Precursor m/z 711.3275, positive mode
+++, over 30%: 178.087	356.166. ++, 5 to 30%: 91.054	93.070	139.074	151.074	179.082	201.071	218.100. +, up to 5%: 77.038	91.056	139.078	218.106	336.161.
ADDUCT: [2M+H]+
FORMULA: C18H23F2NO4
FRAGMENTS: 336.161 C18H23FNO4+; 178.087 C10H12NO2+; 139.074 C8H11O2+; 93.070 C7H9+; 91.054 C7H7+
SMILES: CCOc1cccc(CNC(=O)C2CC23CCOCC3)c1OC(F)F
INSTRUMENT: Bruker timsTOF Pro 2
COLLISION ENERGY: stepped 20/40/60 eV
CCS: 264.8
